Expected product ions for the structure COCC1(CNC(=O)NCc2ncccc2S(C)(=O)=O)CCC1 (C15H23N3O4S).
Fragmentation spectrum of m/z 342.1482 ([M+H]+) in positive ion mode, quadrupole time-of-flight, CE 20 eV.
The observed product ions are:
INTENSE (over 30%) at m/z 187.0544.
MODERATE (5 to 30%) at m/z 130.1235 [C7H16NO+] 170.0280 [C7H8NO2S+] 213.0337 [C8H9N2O3S+] 342.1491 [C15H24N3O4S+].
Ion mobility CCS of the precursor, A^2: 177.3
